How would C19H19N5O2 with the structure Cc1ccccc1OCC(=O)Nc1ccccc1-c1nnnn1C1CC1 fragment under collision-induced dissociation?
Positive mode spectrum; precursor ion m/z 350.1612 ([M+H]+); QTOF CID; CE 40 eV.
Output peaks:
91.0554 ... 0.65 / 93.0709 ... 0.08 / 104.0504 ... 0.13 / 119.0611 ... 0.04 / 121.0656 ... 0.36 / 131.0614 ... 1.00 / 157.0767 ... 0.05 / 158.0720 ... 0.04
